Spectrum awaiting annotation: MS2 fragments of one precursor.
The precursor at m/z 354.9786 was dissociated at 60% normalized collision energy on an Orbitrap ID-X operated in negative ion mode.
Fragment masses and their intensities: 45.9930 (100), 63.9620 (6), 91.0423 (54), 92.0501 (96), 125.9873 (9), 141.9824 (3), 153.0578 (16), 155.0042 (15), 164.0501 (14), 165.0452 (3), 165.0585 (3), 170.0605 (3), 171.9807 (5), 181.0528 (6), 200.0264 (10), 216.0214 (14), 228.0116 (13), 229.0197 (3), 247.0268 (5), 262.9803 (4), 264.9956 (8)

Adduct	[M-H]-
Precursor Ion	C13H8ClN2O6S-
Fragments	264.9956 C12H8ClNO2S-, 228.0116 C12H6NO2S-, 92.0501 C6H6N-, 91.0423 C6H5N-, 63.9620 O2S-, 45.9930 NO2-
Formula	C13H9ClN2O6S
Rdbe	10
Groups	carboxylic acid; aniline nitrogen; nitro; sulfonamide; benzene ring; aryl chloride
Smiles	O=C(O)c1ccccc1NS(=O)(=O)c1ccc(Cl)c([N+](=O)[O-])c1
